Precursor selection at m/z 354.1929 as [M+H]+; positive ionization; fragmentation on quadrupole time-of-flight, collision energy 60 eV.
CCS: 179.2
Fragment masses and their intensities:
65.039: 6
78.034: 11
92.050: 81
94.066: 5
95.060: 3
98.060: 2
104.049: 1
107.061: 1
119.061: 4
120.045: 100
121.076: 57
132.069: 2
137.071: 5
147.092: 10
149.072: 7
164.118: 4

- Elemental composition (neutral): C19H23N5O2
- Which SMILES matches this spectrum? Cc1ccc(C(=O)NCCC(=O)N2CCN(c3ccccn3)CC2)cn1
